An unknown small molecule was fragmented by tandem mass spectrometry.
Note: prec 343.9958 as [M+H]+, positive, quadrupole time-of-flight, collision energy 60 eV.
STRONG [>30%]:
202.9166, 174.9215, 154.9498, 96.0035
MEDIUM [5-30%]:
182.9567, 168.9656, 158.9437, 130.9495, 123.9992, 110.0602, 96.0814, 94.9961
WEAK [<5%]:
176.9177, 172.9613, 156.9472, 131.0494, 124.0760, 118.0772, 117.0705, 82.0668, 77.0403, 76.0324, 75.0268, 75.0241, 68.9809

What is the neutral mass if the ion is [M+H]+? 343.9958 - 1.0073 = 342.9885 Da.
Allowing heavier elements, C13H14BrNO3S fits at +2.2 ppm (RDBE 7).
Product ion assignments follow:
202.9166 C6H4BrOS+, loss of C7H11NO2
174.9215 C5H4BrS+, loss of C8H11NO3
154.9498 C6H4Br+, loss of C7H11NO3S
123.9992 C6H4OS+, loss of C7H11BrNO2
110.0602 C6H8NO+, loss of C7H7BrO2S
96.0814 C6H10N+, loss of C7H5BrO3S
96.0035 C5H4S+, loss of C8H11BrNO3
Interpreted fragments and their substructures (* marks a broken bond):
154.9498 *c1ccc(Br)cc1
Our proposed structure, C#CCNC(=O)C(C)(C)S(=O)(=O)c1ccc(Br)cc1, matches the formula C13H14BrNO3S.
